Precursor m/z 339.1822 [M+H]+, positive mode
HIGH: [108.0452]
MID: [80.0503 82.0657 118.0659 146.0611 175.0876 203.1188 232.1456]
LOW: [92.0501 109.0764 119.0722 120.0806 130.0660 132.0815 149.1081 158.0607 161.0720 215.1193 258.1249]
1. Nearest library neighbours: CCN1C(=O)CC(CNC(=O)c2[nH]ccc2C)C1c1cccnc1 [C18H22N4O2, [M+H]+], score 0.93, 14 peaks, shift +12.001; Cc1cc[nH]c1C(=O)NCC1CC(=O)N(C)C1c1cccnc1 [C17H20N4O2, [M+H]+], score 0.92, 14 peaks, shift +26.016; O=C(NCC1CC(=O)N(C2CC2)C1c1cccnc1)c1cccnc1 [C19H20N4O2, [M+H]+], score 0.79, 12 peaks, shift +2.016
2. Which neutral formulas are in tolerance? C19H22N4O2 (+1.9 ppm), C14H23ClN8 (+4.4 ppm), C12H27FN6S2 (+7.9 ppm); 39 CHNOPSFCl formulas within 10 ppm
3. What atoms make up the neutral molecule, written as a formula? C19H22N4O2
4. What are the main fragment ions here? 232.1456 C13H18N3O+; 203.1188 C12H15N2O+; 146.0611 C9H8NO+; 118.0659 C8H8N+; 108.0452 C6H6NO+
5. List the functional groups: amide; lactam; pyridine
6. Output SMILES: Cc1cc[nH]c1C(=O)NCC1CC(=O)N(C2CC2)C1c1cccnc1
7. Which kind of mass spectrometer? Bruker timsTOF Pro 2
8. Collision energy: 40 eV
9. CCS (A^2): 185.4
